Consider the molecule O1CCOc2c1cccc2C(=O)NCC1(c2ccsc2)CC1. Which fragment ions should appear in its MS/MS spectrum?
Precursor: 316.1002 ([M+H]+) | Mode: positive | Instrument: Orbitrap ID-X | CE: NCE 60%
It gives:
      peak         mz norm. int.
         1   163.0388        100
         2   135.0439          4
         3   121.0282          5
         4   109.0104         14
         5   107.0488         15
         6   107.0125         19
         7    97.0103          6
         8    79.0539          8
